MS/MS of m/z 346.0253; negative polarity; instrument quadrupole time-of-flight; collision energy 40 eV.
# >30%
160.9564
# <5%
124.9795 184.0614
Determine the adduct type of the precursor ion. [M-H]-. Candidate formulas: C14H15Cl2NO5 (-0.4 ppm), C8H12F3N5O3S2 (-2.3 ppm), C9H15Cl2F4NO4 (+3.3 ppm), C14H16ClFNO2PS (+4.0 ppm), C18H12ClF2NS (-6.1 ppm); 112 CHNOPSFCl formulas within 10 ppm. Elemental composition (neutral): C14H15Cl2NO5. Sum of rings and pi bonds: 7. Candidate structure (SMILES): O=C(O)C1CN(C(=O)CCOc2cccc(Cl)c2Cl)CCO1. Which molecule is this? 4-[3-(2,3-dichlorophenoxy)propanoyl]morpholine-2-carboxylic acid.
